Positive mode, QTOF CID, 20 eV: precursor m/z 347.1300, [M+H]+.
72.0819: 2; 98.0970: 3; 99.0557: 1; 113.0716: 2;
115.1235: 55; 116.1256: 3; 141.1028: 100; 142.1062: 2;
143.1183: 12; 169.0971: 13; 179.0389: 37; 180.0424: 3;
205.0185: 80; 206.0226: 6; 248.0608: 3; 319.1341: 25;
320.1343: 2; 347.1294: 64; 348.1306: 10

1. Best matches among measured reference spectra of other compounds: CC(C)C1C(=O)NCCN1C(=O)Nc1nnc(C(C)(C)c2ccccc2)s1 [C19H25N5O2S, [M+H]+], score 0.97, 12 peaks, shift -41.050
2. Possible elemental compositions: C12H27O7PS (+3.5 ppm), C15H18N6O2S (+4.4 ppm), C13H24F2O6S (-9.9 ppm); 81 CHNOPSFCl formulas within 10 ppm
3. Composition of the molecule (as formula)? C15H18N6O2S
4. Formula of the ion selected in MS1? C15H19N6O2S+
5. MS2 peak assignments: 319.1341 C14H19N6OS+, 205.0185 C8H5N4OS+, 179.0389 C7H7N4S+, 169.0971 C8H13N2O2+, 143.1183 C7H15N2O+, 141.1028 C7H13N2O+, 115.1235 C6H15N2+, 98.0970 C6H12N+
6. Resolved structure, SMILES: CC(C)C1C(=O)NCCN1C(=O)Nc1nnc(-c2ccccn2)s1
